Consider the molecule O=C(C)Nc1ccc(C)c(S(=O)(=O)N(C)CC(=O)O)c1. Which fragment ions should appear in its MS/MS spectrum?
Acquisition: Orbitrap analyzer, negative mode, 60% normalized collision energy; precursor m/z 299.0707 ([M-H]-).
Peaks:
WEAK (0-5%): m/z 41.003 [C2HO-] / 93.996 [CH4NO2S-]
MEDIUM (5-30%): m/z 41.998 [CNO-] / 58.029 [C2H4NO-] / 63.962 [O2S-] / 64.970 [HO2S-]
STRONG (30-100%): m/z 106.066 [C7H8N-] / 148.076 [C9H10NO-]
